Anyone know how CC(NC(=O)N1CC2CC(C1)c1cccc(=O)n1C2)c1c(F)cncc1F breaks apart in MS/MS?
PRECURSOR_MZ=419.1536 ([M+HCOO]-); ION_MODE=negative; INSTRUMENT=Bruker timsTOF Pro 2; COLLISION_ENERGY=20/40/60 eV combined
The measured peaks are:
114.0152 999 C5H2F2N-
168.0571 27
312.1153 521
353.1425 59 C19H18FN4O2-
373.1472 303 C19H19F2N4O2-
378.1426 26
